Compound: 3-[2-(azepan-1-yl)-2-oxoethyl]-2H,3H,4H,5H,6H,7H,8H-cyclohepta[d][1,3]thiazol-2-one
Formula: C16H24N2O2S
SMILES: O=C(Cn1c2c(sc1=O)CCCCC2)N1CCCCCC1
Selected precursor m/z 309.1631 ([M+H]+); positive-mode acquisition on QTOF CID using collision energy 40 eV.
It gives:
154.069  100; 182.064  44; 100.113  5; 184.061  3; 210.059  3; 93.070  3
CCS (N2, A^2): 172.1
